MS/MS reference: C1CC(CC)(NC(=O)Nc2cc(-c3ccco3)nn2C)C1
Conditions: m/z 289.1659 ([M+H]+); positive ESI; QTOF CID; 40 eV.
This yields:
92.050|161
95.061|98
119.061|585
136.088|545
149.059|136
162.067|224
164.083|1000
190.062|238
CCS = 173.8
